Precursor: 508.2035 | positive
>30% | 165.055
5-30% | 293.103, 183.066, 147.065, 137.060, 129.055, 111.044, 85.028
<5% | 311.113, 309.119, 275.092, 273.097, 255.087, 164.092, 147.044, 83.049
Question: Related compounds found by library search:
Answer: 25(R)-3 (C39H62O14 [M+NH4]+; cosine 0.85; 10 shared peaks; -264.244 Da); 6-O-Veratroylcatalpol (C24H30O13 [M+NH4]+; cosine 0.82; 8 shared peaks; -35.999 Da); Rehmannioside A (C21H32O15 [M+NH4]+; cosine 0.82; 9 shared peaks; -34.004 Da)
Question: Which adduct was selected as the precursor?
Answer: [M+NH4]+
Question: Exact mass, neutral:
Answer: 490.1686
Question: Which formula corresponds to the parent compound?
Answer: C21H30O13
Question: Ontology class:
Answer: Terpene glycosides
Question: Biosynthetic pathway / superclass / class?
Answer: Terpenoids / Monoterpenoids
Question: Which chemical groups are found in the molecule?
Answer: ketone, alcohol, glycoside
Question: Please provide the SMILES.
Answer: CC1=CC(=O)C2(OC3OC(C)C(O)C(O)C3O)C=COC(OC3OC(CO)C(O)C(O)C3O)C12
Question: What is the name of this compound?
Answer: Teucardoside
Question: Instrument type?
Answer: Orbitrap ID-X
Question: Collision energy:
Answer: 20% (normalized)
